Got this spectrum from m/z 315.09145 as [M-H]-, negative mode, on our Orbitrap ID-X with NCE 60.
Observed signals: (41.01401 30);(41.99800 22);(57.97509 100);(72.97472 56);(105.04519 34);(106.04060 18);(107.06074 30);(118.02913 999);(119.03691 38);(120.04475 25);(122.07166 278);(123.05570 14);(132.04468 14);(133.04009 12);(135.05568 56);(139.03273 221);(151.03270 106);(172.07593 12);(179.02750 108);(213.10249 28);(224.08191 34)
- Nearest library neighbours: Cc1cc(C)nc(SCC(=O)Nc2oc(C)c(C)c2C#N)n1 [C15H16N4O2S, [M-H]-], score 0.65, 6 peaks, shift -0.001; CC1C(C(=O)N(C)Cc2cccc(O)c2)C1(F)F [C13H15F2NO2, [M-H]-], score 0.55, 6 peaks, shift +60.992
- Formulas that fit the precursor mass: C13H18FN2O4P (-0.3 ppm), C15H16N4O2S (-2.1 ppm), C23H12N2 (-4.2 ppm); 27 CHNOPSFCl formulas within 5 ppm
- Formula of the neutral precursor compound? C15H16N4O2S
- Do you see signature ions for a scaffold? 41.99800 = cyanate
- Output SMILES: C(Sc1nc(C)cc(C)n1)C(=O)NN=Cc1cccc(O)c1
